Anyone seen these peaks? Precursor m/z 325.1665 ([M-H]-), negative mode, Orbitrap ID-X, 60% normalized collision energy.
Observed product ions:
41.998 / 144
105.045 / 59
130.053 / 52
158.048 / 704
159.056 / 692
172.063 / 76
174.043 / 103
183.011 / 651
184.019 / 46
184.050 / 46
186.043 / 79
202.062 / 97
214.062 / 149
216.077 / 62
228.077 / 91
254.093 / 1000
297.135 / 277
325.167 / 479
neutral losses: C2H4 (ethylene) to 297.135, C4H9N (pyrrolidine) to 254.093
formula: C18H22N4O2
smiles: Cc1ccc2c(=O)c(C(=O)N3CCC(N4CCCC4)C3)c[nH]c2n1
